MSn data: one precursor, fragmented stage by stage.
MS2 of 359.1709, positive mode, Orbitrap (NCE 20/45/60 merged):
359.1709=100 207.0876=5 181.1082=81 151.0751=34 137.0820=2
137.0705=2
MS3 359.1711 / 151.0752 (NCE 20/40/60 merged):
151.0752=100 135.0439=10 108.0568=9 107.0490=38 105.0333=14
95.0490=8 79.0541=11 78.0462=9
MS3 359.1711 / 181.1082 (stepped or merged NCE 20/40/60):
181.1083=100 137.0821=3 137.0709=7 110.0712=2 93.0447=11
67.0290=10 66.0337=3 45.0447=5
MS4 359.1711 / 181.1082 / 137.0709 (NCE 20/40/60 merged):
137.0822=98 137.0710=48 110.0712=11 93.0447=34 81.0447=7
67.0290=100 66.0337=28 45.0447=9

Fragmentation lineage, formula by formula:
C18H23N4O4+, minus C9H12N4O2 gives C9H11O2+
C18H23N4O4+, minus C10H10O3 gives C8H13N4O+, minus CH4N2 gives C7H9N2O+
Q: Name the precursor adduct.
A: [M+H]+
Q: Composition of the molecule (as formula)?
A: C18H22N4O4
Q: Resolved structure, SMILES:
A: COc1ccc(CC(=O)Nc2cc(N3CCOCC3)ncn2)cc1OC
